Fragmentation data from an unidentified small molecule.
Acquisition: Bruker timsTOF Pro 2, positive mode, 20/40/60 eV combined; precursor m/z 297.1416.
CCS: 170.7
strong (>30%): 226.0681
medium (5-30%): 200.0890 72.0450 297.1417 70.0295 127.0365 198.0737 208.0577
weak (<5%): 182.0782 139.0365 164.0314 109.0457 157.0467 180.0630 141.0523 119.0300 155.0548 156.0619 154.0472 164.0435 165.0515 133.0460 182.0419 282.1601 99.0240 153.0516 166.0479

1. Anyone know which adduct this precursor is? [M+H]+
2. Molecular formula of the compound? C15H18F2N2O2
3. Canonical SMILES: CC1CC1NC(=O)N1CCOC(c2ccc(F)c(F)c2)C1
